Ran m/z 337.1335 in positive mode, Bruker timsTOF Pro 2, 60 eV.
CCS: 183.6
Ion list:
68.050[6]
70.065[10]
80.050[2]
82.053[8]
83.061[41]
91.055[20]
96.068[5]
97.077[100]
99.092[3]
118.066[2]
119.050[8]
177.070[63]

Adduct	[M+H]+
Formula	C15H20N4O3S
Groups	tertiary amine, sulfonamide, benzene ring, piperazine
Smiles	Cc1cccc(-c2nc(CN3CCN(S(C)(=O)=O)CC3)no2)c1
